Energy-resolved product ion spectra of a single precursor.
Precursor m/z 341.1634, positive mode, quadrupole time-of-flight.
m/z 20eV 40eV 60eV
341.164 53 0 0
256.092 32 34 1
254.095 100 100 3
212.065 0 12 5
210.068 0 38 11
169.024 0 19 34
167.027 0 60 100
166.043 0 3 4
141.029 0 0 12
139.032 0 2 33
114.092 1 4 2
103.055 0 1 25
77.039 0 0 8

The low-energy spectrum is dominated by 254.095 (C13H17ClNO2+), the high-energy spectrum by 167.027 (C9H8ClO+).
Adduct: [M+H]+
Fragments: 254.095 C13H17ClNO2+, 210.068 C11H13ClNO+, 167.027 C9H8ClO+, 139.032 C8H8Cl+, 103.055 C8H7+
Formula: C17H25ClN2O3
Smiles: Cc1cc(Cl)c(C(=O)N(CCO)CCN2CCOCC2)cc1C
